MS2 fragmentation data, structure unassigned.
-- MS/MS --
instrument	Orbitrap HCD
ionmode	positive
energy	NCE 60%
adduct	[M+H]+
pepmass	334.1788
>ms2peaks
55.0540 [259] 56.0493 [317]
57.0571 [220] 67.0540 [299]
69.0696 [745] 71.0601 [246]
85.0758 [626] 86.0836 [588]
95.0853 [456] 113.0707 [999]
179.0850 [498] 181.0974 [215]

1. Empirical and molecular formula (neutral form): C14H27N3O4S
2. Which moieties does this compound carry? sulfonamide; urea; piperazine
3. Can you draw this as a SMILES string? CCS(=O)(=O)N1CCN(C(=O)NC2CCOC(C)(C)C2)CC1
